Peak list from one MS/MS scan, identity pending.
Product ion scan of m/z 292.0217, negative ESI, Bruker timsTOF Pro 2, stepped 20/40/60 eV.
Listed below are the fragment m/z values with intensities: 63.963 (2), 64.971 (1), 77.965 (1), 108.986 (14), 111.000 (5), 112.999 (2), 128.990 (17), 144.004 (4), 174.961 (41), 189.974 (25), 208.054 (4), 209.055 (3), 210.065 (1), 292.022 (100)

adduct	[M-H]-
formula	C11H13ClFNO3S
name	4-chloro-2-fluoro-N-[(oxolan-2-yl)methyl]benzene-1-sulfonamide
smiles	O=S(=O)(NCC1CCCO1)c1ccc(Cl)cc1F
